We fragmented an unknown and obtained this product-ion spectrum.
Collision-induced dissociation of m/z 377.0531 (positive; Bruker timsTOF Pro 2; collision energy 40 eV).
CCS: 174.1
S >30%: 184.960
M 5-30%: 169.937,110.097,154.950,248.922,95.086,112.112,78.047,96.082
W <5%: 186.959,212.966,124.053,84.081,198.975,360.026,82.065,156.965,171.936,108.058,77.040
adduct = [M+H]+
neutral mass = 376.0456
formula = C14H21BrN2O3S
groups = methoxy; primary amine; sulfonamide; benzene ring; piperidine; aryl bromide
smiles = COc1ccc(Br)c(S(=O)(=O)N2CCCCC2C(C)N)c1
name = 1-[1-(2-bromo-5-methoxybenzenesulfonyl)piperidin-2-yl]ethan-1-amine
